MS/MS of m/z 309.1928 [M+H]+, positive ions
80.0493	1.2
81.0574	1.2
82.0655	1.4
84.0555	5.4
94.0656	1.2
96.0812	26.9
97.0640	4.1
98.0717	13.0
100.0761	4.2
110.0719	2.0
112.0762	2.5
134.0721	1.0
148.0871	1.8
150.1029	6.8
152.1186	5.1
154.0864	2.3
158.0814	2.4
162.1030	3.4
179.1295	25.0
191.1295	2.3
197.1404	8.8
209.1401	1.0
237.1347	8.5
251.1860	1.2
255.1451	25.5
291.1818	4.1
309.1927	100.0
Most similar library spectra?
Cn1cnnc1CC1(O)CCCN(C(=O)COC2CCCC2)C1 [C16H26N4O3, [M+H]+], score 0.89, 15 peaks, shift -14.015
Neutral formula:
C15H24N4O3
Which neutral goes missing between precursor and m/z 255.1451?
C4H6
Annotated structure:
Cn1cnnc1CC1(O)CCCN(C(=O)COCC2CC2)C1
Instrument:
Bruker timsTOF Pro 2
CE:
20/40/60 eV combined
Collision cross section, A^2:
171.1
